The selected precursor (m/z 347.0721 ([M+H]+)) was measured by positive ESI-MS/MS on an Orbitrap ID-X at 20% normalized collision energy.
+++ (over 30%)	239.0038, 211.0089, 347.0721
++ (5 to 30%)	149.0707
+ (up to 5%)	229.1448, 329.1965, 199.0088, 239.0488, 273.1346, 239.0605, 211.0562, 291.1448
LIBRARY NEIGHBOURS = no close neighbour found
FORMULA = C16H15ClN4OS
PRECURSOR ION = C16H16ClN4OS+
RDBE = 11
SMILES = CN(CC(=O)NCc1ccncc1)c1nc2c(Cl)cccc2s1
